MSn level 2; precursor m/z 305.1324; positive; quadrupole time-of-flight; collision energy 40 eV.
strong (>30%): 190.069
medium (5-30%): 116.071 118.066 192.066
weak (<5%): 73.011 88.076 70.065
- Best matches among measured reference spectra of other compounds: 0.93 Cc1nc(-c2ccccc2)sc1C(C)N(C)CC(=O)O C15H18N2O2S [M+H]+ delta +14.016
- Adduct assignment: [M+H]+
- Formula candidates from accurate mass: C9H20N8S2 (-0.4 ppm), C16H20N2O2S (+1.9 ppm), C11H20F4N2OS (+6.2 ppm); 42 CHNOPSFCl formulas within 10 ppm
- Write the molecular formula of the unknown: C16H20N2O2S
- Identify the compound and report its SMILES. Cc1ccc(-c2nc(C)c(C(C)N(C)CC(=O)O)s2)cc1
